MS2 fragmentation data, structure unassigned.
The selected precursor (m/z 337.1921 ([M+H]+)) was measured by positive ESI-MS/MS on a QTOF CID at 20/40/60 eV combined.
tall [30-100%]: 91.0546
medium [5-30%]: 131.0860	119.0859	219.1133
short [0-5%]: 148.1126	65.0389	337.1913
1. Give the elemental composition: C21H24N2O2
2. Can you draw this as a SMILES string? CCC(NC(=O)C(=O)N(Cc1ccccc1)C1CC1)c1ccccc1
3. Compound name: N-benzyl-N-cyclopropyl-N'-(1-phenylpropyl)ethanediamide
